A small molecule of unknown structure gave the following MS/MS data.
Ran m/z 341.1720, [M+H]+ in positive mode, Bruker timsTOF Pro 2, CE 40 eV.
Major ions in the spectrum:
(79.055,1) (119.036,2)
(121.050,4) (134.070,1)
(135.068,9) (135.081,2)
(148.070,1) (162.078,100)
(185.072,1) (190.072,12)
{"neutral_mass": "340.1648", "fragments": "190.072 C8H8N5O+; 162.078 C7H8N5+; 121.050 C5H5N4+", "formula": "C17H20N6O2", "smiles": "COc1ccccc1CCNC(=O)CN(C)c1ncnc2nc[nH]c12"}
